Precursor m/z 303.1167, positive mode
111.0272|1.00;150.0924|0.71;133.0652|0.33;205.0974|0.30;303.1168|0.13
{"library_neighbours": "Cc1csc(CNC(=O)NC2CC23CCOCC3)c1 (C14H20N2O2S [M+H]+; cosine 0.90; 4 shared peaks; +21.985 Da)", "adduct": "[M+H]+", "formula": "C16H18N2O2S", "rdbe": "9", "groups": "urea, benzene ring, thiophene", "smiles": "Cc1ccsc1CNC(=O)NC1COc2ccccc2C1", "instrument": "Bruker timsTOF Pro 2", "collision_energy": "20 eV", "ccs": "247.4"}
